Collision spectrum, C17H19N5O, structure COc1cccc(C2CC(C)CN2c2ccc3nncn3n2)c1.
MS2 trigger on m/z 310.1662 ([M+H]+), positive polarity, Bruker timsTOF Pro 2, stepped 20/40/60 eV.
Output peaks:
strong (>30%): 310.1680 121.0514
medium (5-30%): 148.0628
weak (<5%): 190.1230 175.1090 160.0853 158.0731 136.0624
